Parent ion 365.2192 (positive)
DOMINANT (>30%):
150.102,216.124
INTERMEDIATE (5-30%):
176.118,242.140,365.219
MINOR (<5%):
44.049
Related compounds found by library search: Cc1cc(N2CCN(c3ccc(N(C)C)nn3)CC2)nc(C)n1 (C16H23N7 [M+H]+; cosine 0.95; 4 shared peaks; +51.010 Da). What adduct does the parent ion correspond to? [M+H]+. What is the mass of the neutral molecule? 364.2124. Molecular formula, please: C19H24N8. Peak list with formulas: 242.140 C13H16N5+; 216.124 C11H14N5+; 176.118 C10H14N3+; 150.102 C8H12N3+. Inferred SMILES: Cc1cc(C)n(-c2cc(N3CCN(c4ncnc(C)c4C)CC3)ncn2)n1. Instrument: Orbitrap ID-X. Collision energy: NCE 45.
